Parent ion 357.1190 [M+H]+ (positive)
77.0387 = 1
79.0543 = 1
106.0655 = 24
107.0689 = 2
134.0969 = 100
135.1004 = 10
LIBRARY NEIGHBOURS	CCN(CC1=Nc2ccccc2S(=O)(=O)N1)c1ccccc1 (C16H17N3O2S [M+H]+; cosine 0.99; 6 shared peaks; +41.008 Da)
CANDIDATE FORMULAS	C20H21ClN2S (+0.9 ppm), C18H17FN4OS (+2.8 ppm), C10H13FN10O4 (+3.4 ppm), C14H23ClF2N2O2S (-5.5 ppm), C20H18ClFN2O (+7.2 ppm); 100 CHNOPSFCl formulas within 10 ppm
FORMULA	C18H17FN4OS
GROUPS	amide, aniline nitrogen, benzene ring, aryl fluoride
SMILES	CCN(Cc1nnc(C(=O)Nc2ccc(F)cc2)s1)c1ccccc1
INSTRUMENT	Bruker timsTOF Pro 2
COLLISION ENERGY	40 eV
CCS	190.6
